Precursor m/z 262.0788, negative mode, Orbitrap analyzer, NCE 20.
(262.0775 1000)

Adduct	[M-H]-
Neutral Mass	263.0859
Candidate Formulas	C16H10FN3 (+0.8 ppm), C6H8F3N9 (+2.3 ppm), C8H14FN5O2S (+3.2 ppm), C5H13ClF3N7 (-4.7 ppm); 8 CHNOPSFCl formulas within 5 ppm
Formula	C16H10FN3
